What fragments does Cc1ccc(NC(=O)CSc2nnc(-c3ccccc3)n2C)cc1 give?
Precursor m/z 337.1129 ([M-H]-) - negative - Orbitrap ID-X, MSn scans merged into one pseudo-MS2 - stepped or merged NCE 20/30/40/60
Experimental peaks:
337.1148: 4; 263.1303: 10
190.0445: 100; 175.0207: 6
158.0722: 23; 147.0148: 3
75.0032: 2; 57.9755: 47
41.0144: 2
